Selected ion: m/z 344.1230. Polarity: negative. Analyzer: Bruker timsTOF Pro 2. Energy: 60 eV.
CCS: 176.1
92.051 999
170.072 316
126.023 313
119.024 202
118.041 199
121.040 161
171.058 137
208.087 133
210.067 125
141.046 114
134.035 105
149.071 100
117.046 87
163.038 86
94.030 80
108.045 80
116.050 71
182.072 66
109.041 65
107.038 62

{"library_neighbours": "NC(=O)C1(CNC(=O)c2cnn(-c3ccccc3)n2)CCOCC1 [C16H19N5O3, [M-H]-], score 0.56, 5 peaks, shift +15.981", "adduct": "[M-H]-", "formula": "C15H18F3N3O3", "fragments": "171.058 C7H8FN2O2-, 170.072 C10H8N3-, 149.071 C8H9N2O-, 121.040 C6H5N2O-, 92.051 C6H6N-", "smiles": "O=C(CNC(=O)C1COCCN1CC(F)(F)F)Nc1ccccc1"}
